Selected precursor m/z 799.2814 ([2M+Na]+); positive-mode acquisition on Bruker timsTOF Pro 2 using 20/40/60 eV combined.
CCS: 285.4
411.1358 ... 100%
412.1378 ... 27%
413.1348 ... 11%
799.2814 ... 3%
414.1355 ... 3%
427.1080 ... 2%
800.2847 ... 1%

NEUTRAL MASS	388.1457
FORMULA	C20H24N2O4S
